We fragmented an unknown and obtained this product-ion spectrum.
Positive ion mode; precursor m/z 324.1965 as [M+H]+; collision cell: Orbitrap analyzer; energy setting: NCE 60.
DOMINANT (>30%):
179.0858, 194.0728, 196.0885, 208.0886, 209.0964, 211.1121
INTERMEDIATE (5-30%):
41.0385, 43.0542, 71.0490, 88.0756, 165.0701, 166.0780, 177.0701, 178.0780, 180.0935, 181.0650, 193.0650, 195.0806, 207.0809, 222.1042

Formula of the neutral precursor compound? C21H25NO2
Q: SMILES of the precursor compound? CCCC(=O)N1CCc2c(-c3ccc(OC)cc3)cccc2C1C
Name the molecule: 1-[5-(4-METHOXYPHENYL)-1-METHYL-1,2,3,4-TETRAHYDROISOQUINOLIN-2-YL]BUTAN-1-ONE
